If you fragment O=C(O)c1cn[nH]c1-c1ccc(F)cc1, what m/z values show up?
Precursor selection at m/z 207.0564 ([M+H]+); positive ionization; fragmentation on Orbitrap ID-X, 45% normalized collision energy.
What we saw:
big peaks, > 30 % at m/z 134.040 / 162.035 / 189.046.
mid-size peaks, 5–30 % at m/z 109.045 / 133.045 / 136.056 / 146.040 / 148.019.
small peaks, ≤ 5 % at m/z 107.029 / 113.040 / 116.049 / 122.040 / 123.035 / 152.051 / 163.067.
